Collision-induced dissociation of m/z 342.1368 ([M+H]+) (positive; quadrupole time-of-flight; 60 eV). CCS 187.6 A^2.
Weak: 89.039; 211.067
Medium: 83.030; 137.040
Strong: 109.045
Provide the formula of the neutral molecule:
C17H16FN5O2
Looking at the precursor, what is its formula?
C17H17FN5O2+
Is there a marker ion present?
109.045 = fluorobenzyl
Which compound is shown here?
5-fluoro-N-[4-methoxy-3-(5-methyl-1H-1,2,3,4-tetrazol-1-yl)phenyl]-2-methylbenzamide
Give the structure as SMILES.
COc1ccc(NC(=O)c2cc(F)ccc2C)cc1-n1nnnc1C
